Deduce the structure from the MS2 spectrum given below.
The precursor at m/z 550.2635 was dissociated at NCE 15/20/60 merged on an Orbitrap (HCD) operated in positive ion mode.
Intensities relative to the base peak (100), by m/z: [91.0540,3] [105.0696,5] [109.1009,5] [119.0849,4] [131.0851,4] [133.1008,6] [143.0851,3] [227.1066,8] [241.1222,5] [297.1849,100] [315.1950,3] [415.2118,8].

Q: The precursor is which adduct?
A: [M+NH4]+
Q: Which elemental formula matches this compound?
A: C28H36O10
Q: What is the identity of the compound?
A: Dehydroandrographolide succinate
Q: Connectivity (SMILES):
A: C=C1CCC2C(C)(COC(=O)CCC(=O)O)C(OC(=O)CCC(=O)O)CCC2(C)C1C=CC1=CCOC1=O
